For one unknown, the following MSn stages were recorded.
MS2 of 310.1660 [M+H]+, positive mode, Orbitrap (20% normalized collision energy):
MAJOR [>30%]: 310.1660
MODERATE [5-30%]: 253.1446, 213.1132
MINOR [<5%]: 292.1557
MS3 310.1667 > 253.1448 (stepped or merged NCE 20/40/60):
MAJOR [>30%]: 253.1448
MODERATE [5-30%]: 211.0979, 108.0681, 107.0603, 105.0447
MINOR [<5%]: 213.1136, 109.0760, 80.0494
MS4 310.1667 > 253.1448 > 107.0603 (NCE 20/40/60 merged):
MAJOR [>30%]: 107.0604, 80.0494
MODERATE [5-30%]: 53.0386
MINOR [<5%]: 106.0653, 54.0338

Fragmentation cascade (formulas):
C17H20N5O+ -(C2H3NO)-> C15H17N4+
- Suggest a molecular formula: C17H19N5O
- Give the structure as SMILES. C1CCc2c1nc(-c1cccnc1)nc2NCC1CC(C)=NO1
